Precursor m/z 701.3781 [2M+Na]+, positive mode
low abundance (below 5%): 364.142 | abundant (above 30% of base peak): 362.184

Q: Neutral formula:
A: C20H25N3O2
Q: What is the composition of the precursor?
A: C40H50N6NaO4+
Q: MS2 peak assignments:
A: 362.184 C20H25N3NaO2+
Q: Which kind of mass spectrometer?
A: Bruker timsTOF Pro 2
Q: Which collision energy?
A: 40 eV
Q: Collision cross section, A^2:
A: 256.7
